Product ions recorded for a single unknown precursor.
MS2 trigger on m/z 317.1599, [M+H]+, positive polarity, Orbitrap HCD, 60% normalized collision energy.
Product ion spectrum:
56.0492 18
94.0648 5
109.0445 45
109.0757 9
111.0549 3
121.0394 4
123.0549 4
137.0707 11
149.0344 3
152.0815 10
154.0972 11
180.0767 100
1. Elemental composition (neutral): C16H20N4O3
2. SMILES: COc1ccc(NC(=O)Nc2c(C)nc(OC)nc2C)c(C)c1
3. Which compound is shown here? 1-(4-methoxy-2-methylphenyl)-3-(2-methoxy-4,6-dimethylpyrimidin-5-yl)urea
